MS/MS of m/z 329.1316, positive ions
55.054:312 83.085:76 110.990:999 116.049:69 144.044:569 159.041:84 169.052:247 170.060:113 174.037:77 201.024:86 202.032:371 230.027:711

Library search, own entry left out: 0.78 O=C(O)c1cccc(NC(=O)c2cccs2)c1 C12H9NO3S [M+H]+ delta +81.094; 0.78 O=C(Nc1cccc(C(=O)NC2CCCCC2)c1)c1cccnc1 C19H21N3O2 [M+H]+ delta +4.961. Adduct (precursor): [M+H]+. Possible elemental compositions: C8H18F2N8O2S (+0.5 ppm), C18H20N2O2S (-0.7 ppm), C12H19F3N2O5 (-0.9 ppm), C13H23F2O5P (-2.4 ppm), C13H15F3N6O (-4.9 ppm); 28 CHNOPSFCl formulas within 5 ppm. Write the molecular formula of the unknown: C18H20N2O2S. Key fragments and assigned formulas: 230.027 C12H8NO2S+, 202.032 C11H8NOS+, 144.044 C9H6NO+, 110.990 C5H3OS+, 55.054 C4H7+. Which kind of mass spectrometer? Orbitrap ID-X. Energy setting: 60% (normalized).
